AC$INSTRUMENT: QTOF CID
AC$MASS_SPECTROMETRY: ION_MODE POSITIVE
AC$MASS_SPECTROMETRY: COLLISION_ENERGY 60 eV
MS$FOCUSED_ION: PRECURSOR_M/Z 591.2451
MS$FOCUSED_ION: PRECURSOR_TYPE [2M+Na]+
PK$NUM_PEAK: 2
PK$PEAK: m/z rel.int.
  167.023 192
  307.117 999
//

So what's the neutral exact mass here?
284.1273
So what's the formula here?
C15H16N4O2
Exercise: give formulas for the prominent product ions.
307.117 C15H16N4NaO2+, 167.023 C10H3N2O+
Structure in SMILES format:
C1(=O)CCCN1C1CN(C(=O)c2cccc3cn[nH]c23)C1
